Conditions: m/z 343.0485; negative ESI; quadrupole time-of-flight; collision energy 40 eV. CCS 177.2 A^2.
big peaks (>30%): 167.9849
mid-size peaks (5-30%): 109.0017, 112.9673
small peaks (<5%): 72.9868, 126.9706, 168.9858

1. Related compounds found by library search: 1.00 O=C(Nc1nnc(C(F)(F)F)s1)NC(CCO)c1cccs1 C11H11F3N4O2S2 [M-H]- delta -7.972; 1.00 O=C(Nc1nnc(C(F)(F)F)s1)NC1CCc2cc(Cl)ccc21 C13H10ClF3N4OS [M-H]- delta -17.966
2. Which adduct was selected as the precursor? [M-H]-
3. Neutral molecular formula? C13H11F3N4O2S
4. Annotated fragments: 167.9849 C3HF3N3S-
5. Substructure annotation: phenol, urea, benzene ring, trifluoromethyl
6. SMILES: c1(C(F)(F)F)nnc(NC(=O)NC2CCc3c(O)cccc32)s1
